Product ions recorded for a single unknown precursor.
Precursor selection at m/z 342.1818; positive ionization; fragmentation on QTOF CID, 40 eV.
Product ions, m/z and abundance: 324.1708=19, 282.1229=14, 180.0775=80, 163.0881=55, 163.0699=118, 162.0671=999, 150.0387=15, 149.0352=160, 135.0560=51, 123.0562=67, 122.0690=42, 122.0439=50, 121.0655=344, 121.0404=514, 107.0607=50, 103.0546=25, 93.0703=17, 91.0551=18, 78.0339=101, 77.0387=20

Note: [M+H]+ assumed; M = 342.1818 - 1.0073 = 341.1745 Da.
10 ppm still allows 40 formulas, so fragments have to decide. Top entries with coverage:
C16H24FN3O4 -1.6 ppm, 92%
C19H23N3O3 +1.7 ppm, 93%
C14H24ClN7O +4.2 ppm, 92%
C12H20FN9O2 +6.2 ppm, 96%
C16H27N3O3S -8.2 ppm, 93%
Equal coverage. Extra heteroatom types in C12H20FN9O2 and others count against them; C19H23N3O3 stands (+1.7 ppm, RDBE 10).
Sub-formulas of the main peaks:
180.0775 C8H10N3O2+, loss of C11H14O
162.0671 C8H8N3O+, loss of C11H16O2
149.0352 C7H5N2O2+, loss of C12H19NO
123.0562 C6H7N2O+, loss of C13H17NO2
121.0655 C8H9O+, loss of C11H15N3O2
121.0404 C6H5N2O+, loss of C13H19NO2
78.0339 C5H4N+, loss of C14H20N2O3
So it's C(C)(NC(=O)c1ccc(C(=O)NC)nc1)c1ccc(OC(C)C)cc1, which fits C19H23N3O3.
